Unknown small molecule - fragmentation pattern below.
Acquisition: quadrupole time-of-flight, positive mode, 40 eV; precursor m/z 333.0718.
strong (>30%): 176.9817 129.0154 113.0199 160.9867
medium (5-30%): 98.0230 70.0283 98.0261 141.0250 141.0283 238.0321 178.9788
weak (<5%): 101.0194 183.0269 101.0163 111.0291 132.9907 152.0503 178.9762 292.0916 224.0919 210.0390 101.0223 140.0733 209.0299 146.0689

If [M+H]+ is correct, the neutral compound is 333.0718 - 1.0073 = 332.0645 Da.
Mass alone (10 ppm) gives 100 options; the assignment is C13H14F2N2O4S, error +0.9 ppm, RDBE 7.
Which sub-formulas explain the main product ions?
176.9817 C6H3F2O2S+, loss of C7H12N2O2
160.9867 C6H3F2OS+, loss of C7H12N2O3
113.0199 C6H3F2+, loss of C7H12N2O4S
98.0230 C4H4NO2+, loss of C9H11F2NO2S
70.0283 C3H4NO+, loss of C10H11F2NO3S
Q: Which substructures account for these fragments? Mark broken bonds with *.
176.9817 *S(=O)(=O)c1ccc(F)cc1F
113.0199 *c1ccc(F)cc1F
98.0230 *C1CC(=O)N(*)C1=O
The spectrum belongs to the C13H14F2N2O4S compound CC(C)N1C(=O)CC(NS(=O)(=O)c2ccc(F)cc2F)C1=O.
